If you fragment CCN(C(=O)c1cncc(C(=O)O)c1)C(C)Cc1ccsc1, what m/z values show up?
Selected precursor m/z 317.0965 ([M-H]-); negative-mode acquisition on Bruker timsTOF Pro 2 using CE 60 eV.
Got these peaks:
78.0357 (100%) C5H4N-
94.9958 (13%) C5H3S-
122.9908 (21%)
123.0269 (14%) C7H7S-
140.0504 (10%)
166.0336 (11%) C8H8NOS-
168.0448 (10%)
200.0174 (66%)
